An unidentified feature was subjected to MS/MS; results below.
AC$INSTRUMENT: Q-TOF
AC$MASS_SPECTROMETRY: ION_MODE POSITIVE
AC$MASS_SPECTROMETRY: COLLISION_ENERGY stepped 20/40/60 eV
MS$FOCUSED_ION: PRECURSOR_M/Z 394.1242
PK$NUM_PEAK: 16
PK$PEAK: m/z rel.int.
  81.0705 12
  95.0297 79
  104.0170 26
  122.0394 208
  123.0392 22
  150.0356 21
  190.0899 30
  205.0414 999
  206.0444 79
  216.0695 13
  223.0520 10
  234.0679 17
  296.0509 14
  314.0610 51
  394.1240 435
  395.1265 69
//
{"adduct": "[M+H]+", "neutral_mass": "393.1159", "fragments": "314.0610 C12H13FN3O4S+, 205.0414 C10H6FN2O2+, 95.0297 C6H4F+", "formula": "C18H20FN3O4S", "groups": "amide, phenol, benzene ring, pyrazole, aryl fluoride", "smiles": "O=C(c1nn(-c2ccc(F)cc2)cc1O)N1CCC2(CCC2)S(=O)(=O)CC1"}
